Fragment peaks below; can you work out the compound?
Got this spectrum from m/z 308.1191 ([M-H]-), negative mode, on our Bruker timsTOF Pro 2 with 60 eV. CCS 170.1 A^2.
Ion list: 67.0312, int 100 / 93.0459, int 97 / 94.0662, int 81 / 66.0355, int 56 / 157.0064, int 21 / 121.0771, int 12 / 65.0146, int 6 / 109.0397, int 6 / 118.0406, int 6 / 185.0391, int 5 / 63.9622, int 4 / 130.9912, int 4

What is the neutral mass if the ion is [M-H]-? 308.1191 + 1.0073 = 309.1264 Da.
With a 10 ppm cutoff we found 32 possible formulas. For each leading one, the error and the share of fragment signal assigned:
C13H19N5O2S +1.4 ppm, 100%
C14H20N3O3P +6.9 ppm, 99%
C13H16FN5O3 +8.6 ppm, 99%
The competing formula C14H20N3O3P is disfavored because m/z 63.9622, explained by C13H19N5O2S as O2S-, is not a subformula ion of it.
Most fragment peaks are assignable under C13H19N5O2S, so it is kept (+1.4 ppm, RDBE 7).
Assigned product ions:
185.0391 C7H9N2O2S-, loss of C6H9N3
157.0064 C5H5N2O2S-, loss of C8H13N3
121.0771 C7H9N2-, loss of C6H9N3O2S
94.0662 C6H8N-, loss of C7H10N4O2S
93.0459 C5H5N2-, loss of C8H13N3O2S
67.0312 C3H3N2-, loss of C10H15N3O2S
65.0146 C3HN2-, loss of C10H17N3O2S
The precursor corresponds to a C13H19N5O2S species with structure CC(C)c1n[nH]cc1NS(=O)(=O)c1ccnn1C1CCC1.
